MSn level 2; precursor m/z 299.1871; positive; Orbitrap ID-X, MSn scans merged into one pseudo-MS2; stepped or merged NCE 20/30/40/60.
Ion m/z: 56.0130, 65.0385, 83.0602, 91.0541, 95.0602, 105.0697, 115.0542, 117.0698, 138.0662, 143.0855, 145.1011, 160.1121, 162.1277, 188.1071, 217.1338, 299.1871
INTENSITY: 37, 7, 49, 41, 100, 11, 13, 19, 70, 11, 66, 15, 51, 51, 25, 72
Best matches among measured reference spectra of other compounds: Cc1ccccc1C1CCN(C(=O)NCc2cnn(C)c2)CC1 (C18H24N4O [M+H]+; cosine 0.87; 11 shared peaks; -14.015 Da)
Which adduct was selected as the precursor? [M+H]+
Candidate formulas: C9H24ClFN8 (+0.6 ppm), C17H22N4O (+1.6 ppm), C13H27FO6 (+2.2 ppm), C14H23FN4O2 (-2.3 ppm), C9H26N6O3S (+3.7 ppm); 8 CHNOPSFCl formulas within 5 ppm
Candidate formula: C17H22N4O
Which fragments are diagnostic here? 91.0541 = benzyl/tropylium
What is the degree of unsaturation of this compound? 9
Inferred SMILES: Cn1nccc1CNC(=O)N1CCC(Cc2ccccc2)C1
